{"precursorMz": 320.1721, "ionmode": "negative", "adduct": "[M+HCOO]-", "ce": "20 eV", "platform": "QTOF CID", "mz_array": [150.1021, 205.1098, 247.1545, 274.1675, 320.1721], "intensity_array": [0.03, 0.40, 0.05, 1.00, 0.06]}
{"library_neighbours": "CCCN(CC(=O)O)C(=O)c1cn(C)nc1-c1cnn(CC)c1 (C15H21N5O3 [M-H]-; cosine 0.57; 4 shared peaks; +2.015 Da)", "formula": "C14H21N5O", "fragments": "274.1675 C14H20N5O-, 247.1545 C13H19N4O-, 205.1098 C10H13N4O-", "smiles": "CC(C)(C#N)CNC(=O)NCC1CCc2nccn2C1", "name": "3-(2-cyano-2,2-dimethylethyl)-1-({5H,6H,7H,8H-imidazo[1,2-a]pyridin-6-yl}methyl)urea"}
